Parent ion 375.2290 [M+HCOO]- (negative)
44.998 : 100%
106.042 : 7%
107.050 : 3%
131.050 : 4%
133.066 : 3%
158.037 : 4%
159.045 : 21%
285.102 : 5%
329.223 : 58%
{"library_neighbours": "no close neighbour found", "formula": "C20H30N2O2", "smiles": "CCN(CC)CC1CCN(C(=O)C2CC2c2cccc(O)c2)CC1", "instrument": "Orbitrap ID-X, MSn scans merged into one pseudo-MS2", "collision_energy": "NCE 15/20/40/60 merged"}
